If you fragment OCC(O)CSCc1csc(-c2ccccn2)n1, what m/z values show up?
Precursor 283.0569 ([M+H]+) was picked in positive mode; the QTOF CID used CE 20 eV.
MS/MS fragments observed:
175.033:100[C9H7N2S+] 177.030:6 209.021:5[C9H9N2S2+] 265.046:5[C12H13N2OS2+] 283.057:14[C12H15N2O2S2+]
CCS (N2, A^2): 155.2
